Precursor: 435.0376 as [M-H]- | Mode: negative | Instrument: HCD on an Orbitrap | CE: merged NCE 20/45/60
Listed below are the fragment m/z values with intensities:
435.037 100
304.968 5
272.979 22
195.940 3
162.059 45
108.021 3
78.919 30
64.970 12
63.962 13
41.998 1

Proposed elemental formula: C19H21BrN2O3S
Groups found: amide; sulfonamide; benzene ring; aryl bromide
Predicted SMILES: O=C(Nc1cccc(Br)c1)c1cccc(S(=O)(=O)N2CCCCCC2)c1
Which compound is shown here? AK-7
